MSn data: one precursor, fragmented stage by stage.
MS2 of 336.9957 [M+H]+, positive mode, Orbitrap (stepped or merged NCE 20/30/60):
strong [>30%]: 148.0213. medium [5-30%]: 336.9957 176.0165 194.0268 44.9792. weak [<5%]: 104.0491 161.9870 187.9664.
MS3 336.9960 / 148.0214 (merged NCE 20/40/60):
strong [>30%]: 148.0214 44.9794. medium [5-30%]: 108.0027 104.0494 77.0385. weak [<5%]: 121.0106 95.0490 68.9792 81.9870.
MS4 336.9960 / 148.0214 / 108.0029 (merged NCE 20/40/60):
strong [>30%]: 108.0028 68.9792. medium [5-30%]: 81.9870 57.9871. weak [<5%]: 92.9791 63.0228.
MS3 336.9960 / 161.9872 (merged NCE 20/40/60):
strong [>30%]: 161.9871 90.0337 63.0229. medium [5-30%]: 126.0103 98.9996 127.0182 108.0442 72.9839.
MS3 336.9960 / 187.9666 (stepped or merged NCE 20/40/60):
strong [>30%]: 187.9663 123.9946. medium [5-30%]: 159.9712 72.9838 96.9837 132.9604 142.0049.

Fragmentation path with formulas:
C15H11Cl2N2OS+, minus C7H5Cl2NO gives C8H6NS+, minus C2H2N gives C6H4S+
C15H11Cl2N2OS+, minus C9H5NOS gives C6H6Cl2N+
C15H11Cl2N2OS+, minus C8H7NS gives C7H4Cl2NO+
State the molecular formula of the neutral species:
C15H10Cl2N2OS
Inferred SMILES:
O=C(Cc1nc2ccccc2s1)Nc1c(Cl)cccc1Cl
